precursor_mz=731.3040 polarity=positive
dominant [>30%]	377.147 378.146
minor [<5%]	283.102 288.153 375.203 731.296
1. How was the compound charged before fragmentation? [2M+Na]+
2. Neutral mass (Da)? 354.1580
3. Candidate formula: C20H22N2O4
4. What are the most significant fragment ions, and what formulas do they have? 377.147 C20H22N2NaO4+
5. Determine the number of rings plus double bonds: 11
6. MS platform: Bruker timsTOF Pro 2
7. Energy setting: stepped 20/40/60 eV
8. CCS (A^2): 267.5
